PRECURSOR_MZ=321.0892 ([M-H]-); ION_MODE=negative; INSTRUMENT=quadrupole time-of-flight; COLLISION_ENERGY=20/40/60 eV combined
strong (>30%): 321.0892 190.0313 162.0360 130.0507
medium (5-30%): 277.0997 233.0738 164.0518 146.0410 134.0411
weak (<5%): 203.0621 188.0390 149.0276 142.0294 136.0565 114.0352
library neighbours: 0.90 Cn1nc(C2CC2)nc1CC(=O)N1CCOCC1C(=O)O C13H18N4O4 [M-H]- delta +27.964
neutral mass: 322.0965
formula: C15H15FN2O5
neutral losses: CO2 (carbon dioxide) to 277.0997
smiles: O=C1CC(C(=O)N2CCOC(C(=O)O)C2)c2ccc(F)cc2N1
